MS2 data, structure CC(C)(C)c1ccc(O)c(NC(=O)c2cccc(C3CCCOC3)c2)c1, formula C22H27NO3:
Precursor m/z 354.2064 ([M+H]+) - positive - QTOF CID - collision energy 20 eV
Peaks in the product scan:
intense, > 30 %: 189.0914 [C12H13O2+],354.2068 [C22H28NO3+]
moderate, 5–30 %: 298.1439 [C18H20NO3+]
